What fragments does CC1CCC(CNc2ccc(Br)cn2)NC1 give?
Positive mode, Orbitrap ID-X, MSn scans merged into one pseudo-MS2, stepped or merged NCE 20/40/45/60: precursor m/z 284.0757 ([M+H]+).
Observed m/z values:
strong (>30%): 284.076 [C12H19BrN3+] 112.112 [C7H14N+]
medium (5-30%): 95.085 [C7H11+] 69.070 [C5H9+] 67.054 [C5H7+] 56.049 [C3H6N+] 55.054 [C4H7+] 44.049 [C2H6N+]
